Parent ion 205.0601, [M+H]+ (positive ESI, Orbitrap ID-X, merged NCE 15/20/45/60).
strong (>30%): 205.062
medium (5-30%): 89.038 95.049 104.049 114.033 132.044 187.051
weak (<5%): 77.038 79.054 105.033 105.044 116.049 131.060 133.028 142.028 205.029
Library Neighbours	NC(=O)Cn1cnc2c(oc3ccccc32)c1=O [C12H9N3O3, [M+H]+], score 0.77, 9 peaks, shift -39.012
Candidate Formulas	C7H12ClF3O (-0.3 ppm), C6H12F3O2P (+0.6 ppm), C8H10F2N2S (-2.2 ppm), C5H8F4N2O2 (+3.1 ppm), C10H8N2O3 (-3.3 ppm); 6 CHNOPSFCl formulas within 5 ppm
Formula	C10H8N2O3
Groups	carboxylic acid; lactam; benzene ring
Smiles	O=C(O)C1=NNC(=O)C1c1ccccc1
